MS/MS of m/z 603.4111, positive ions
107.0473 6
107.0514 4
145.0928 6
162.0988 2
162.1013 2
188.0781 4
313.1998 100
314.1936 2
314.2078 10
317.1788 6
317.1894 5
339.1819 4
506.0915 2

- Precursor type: [2M+Na]+
- Suggest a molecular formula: C16H26N4O
- State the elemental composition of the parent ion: C32H52N8NaO2+
- MS2 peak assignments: 313.1998 C16H26N4NaO+, 188.0781 C8H11N3NaO+
- Proposed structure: n1(CCCNC(=O)NCC(C2CC2)C2CC2)cc(C)cn1
- Instrument: Bruker timsTOF Pro 2
- Energy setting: 60 eV
- CCS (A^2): 249.7
